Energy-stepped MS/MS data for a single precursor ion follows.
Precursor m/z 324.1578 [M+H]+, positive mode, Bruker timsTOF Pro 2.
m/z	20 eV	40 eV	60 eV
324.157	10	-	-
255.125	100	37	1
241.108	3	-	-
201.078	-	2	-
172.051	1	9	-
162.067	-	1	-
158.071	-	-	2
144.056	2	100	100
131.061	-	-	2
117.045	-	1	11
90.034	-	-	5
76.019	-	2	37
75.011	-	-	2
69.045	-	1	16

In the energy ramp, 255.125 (C14H15N4O+) starts as the base peak and 144.056 (C8H6N3+) ends as it.
Question: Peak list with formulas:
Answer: 255.125 C14H15N4O+; 144.056 C8H6N3+; 117.045 C7H5N2+; 76.019 C5H2N+; 69.045 C3H5N2+
Question: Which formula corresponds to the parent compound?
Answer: C16H17N7O
Question: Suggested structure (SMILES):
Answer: C1CCN(C(=O)c2cc(-n3cccn3)ccn2)C1Cn1ccnn1
